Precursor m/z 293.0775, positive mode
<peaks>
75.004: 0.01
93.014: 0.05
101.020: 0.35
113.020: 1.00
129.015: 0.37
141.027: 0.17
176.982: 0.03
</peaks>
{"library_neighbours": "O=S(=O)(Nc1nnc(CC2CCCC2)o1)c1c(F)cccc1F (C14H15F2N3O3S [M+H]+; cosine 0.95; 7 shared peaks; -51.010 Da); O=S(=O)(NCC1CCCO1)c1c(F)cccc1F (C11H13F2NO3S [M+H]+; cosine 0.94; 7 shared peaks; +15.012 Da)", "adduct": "[M+H]+", "formula": "C11H14F2N2O3S", "fragments": "176.982 C6H3F2O2S+; 113.020 C6H3F2+", "groups": "amide; sulfonamide; benzene ring; aryl fluoride", "smiles": "CN(C)C(=O)CN(C)S(=O)(=O)c1c(F)cccc1F", "instrument": "Bruker timsTOF Pro 2", "collision_energy": "60 eV", "ccs": "154.8"}
